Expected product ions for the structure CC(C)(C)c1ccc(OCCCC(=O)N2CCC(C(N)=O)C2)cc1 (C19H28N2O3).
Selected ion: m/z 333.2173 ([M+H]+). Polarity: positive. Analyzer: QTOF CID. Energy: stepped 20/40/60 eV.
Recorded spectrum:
70.066: 2
86.061: 2
98.061: 16
107.050: 3
115.087: 11
124.040: 7
141.066: 3
145.065: 2
163.076: 3
183.114: 100
277.156: 2
333.218: 17
